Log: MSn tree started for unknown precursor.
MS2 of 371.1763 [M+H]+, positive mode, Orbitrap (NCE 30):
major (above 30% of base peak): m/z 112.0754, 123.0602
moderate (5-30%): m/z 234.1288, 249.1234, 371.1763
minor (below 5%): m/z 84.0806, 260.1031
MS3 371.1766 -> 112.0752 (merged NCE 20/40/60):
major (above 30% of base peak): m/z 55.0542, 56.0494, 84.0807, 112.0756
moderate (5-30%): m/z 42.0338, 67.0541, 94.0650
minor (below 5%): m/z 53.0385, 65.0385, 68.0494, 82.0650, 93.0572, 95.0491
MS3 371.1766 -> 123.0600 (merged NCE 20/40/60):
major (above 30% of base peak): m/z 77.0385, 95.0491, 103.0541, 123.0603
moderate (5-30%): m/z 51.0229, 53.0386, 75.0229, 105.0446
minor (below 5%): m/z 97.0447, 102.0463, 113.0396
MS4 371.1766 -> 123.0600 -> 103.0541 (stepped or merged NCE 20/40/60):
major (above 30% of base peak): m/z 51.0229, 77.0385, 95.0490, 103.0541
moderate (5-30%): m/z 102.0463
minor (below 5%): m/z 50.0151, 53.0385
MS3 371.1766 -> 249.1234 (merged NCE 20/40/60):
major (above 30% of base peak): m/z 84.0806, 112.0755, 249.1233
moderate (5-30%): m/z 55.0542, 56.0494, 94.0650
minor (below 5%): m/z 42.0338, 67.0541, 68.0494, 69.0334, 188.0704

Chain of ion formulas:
C21H24FN2O3+ -(C15H14FNO2)-> C6H10NO+
C21H24FN2O3+ -(C13H16N2O3)-> C8H8F+ -(FH)-> C8H7+
C21H24FN2O3+ -(C8H7F)-> C13H17N2O3+
{"formula": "C21H23FN2O3", "smiles": "CC(c1ccccc1F)N1CCC(C(=O)Nc2ccc3c(c2)OCO3)CC1"}
